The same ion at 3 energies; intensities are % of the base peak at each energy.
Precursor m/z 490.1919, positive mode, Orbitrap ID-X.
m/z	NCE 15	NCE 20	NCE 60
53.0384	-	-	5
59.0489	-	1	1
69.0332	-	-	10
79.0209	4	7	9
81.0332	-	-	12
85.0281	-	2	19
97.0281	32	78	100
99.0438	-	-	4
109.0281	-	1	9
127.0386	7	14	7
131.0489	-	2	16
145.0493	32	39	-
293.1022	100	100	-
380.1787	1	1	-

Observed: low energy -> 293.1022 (C15H17O6+) base peak; high energy -> 97.0281 (C5H5O2+) base peak.
{"adduct": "[M+NH4]+", "fragments": "293.1022 C15H17O6+; 145.0493 C6H9O4+; 131.0489 C9H7O+; 127.0386 C6H7O3+; 97.0281 C5H5O2+; 85.0281 C4H5O2+; 81.0332 C5H5O+", "formula": "C21H28O12", "class": "Phenylpropanoids and polyketides > Cinnamic acids and derivatives > Cinnamic acid esters", "smiles": "O=C(C=Cc1ccccc1)OC1C(CO)OC(CO)(OC2OC(CO)C(O)C(O)C2O)C1O"}
